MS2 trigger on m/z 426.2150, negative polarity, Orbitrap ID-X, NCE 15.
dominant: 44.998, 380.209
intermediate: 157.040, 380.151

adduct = [M+HCOO]-
formula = C21H27N5O2
neutral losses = CH2O2 (formic acid from the adduct) to 380.209
smiles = C1(C)(C)CN(C(=O)Cc2ccc(-n3cnnn3)cc2)CC2(CC3CCC2C3)O1
